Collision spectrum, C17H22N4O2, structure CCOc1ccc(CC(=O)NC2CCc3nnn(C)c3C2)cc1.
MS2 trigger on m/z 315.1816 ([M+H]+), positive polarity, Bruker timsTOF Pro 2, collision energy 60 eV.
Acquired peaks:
136.0875:100 (C7H10N3+); 93.0578:80 (C6H7N+); 107.0497:38 (C7H7O+); 77.0385:28 (C6H5+); 133.1019:25; 105.0701:19 (C8H9+); 79.0543:16 (C6H7+); 106.0657:13 (C7H8N+)
Collision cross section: 175.7
